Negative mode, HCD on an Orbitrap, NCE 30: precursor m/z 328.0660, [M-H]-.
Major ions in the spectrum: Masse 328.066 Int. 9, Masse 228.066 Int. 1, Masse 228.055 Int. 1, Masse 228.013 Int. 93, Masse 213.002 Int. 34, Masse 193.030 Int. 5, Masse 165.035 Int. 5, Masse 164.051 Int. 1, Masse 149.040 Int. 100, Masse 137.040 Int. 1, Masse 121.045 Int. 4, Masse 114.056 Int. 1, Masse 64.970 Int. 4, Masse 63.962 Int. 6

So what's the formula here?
C14H16FNO5S
Which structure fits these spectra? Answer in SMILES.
Fc1ccc2oc(S(=O)(=O)NC(C(=O)O)C(C)C)c(C)c2c1
